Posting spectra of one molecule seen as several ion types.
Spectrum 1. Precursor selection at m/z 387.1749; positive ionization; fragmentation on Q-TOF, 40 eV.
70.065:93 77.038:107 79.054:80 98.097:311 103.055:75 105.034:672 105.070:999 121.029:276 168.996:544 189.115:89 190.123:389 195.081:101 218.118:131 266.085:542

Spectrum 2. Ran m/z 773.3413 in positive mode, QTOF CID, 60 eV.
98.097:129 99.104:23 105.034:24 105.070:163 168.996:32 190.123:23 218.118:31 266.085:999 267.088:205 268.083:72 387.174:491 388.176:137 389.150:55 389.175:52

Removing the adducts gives 386.1676 from 387.1749 as [M+H]+, 386.1670 from 773.3413 as [2M+H]+.
FORMULA	C21H26N2O3S
FRAGMENTS	from the [2M+H]+ precursor, 266.085 C13H16NO3S+, 168.996 C7H5O3S+, 105.070 C8H9+, 98.097 C6H12N+
SMILES	O=C(NCCc1ccccc1)c1cccc(S(=O)(=O)N2CCCCCC2)c1
NAME	3-(azepane-1-sulfonyl)-N-(2-phenylethyl)benzamide
